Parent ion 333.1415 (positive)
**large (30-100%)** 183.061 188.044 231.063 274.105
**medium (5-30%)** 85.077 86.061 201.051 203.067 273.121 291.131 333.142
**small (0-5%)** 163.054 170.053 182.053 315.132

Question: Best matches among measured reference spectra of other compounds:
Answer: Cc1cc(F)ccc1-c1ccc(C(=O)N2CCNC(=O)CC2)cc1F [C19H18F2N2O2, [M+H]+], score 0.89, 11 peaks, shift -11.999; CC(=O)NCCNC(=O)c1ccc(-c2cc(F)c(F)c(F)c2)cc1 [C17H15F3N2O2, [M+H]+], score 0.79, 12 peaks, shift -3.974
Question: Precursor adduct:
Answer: [M+H]+
Question: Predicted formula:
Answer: C18H18F2N2O2
Question: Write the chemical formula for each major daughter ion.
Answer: 274.105 C16H14F2NO+; 231.063 C14H9F2O+; 203.067 C13H9F2+; 188.044 C12H6F2+; 85.077 C4H9N2+
Question: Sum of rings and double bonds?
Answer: 10
Question: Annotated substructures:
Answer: amide; benzene ring; aryl fluoride
Question: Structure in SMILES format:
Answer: CC(=O)NCCNC(=O)c1ccc(-c2ccc(F)cc2C)c(F)c1
Question: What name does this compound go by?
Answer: N-[2-({2,4'-difluoro-2'-methyl-[1,1'-biphenyl]-4-yl}formamido)ethyl]acetamide
Question: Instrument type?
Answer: Bruker timsTOF Pro 2
Question: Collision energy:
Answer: stepped 20/40/60 eV
Question: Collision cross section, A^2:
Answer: 184.6
